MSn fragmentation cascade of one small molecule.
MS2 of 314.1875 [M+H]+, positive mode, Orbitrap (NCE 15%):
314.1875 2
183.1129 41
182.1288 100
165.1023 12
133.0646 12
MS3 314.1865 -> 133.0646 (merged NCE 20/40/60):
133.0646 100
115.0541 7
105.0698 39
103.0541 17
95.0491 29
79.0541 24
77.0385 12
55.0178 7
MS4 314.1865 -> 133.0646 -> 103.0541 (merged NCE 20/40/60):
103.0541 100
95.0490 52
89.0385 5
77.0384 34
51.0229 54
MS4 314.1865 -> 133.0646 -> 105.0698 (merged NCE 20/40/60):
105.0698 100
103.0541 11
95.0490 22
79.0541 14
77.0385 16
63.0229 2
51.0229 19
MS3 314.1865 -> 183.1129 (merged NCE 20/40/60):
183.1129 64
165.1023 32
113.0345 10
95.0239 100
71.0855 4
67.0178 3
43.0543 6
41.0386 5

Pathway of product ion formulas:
C18H24N3O2+ -(C9H15N3O)-> C9H9O+ -(CH2O)-> C8H7+
C18H24N3O2+ -(C9H15N3O)-> C9H9O+ -(CO)-> C8H9+
{"formula": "C18H23N3O2", "smiles": "CCC(CC)n1ccc(C(=O)NC2c3ccccc3CC2O)n1"}
